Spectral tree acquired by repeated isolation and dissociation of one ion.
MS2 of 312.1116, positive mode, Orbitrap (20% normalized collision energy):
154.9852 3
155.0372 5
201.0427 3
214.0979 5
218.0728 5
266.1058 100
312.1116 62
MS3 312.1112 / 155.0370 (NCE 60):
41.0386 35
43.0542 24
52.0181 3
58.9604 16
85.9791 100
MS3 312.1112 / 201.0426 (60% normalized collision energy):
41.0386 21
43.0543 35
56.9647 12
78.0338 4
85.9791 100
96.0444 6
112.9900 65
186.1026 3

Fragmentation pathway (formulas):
C14H19ClN3O3+, minus C7H11NO3 gives C7H8ClN2+
adduct: [M+H]+
formula: C14H18ClN3O3
smiles: CC(C)c1ncc(Cl)c(C(=O)N2CCC(C)(C(=O)O)C2)n1
